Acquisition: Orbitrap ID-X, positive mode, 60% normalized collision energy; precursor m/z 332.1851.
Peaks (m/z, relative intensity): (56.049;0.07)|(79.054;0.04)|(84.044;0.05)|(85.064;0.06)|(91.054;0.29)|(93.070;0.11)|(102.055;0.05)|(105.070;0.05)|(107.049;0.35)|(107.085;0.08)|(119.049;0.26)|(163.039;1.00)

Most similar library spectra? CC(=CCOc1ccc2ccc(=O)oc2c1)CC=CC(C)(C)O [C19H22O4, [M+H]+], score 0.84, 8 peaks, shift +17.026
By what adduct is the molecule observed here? [M+NH4]+
Deduce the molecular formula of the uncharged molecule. C19H22O4
The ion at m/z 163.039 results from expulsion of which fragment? C10H19NO
Class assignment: Prenol lipids / Terpene lactones
Biosynthesis-based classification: Shikimates and Phenylpropanoids > Coumarins > Simple coumarins
Functional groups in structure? alcohol, benzene ring
Best-matching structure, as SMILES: CC(C)=CC(O)CC(C)=CCOc1ccc2ccc(=O)oc2c1
So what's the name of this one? Anisocoumarin h
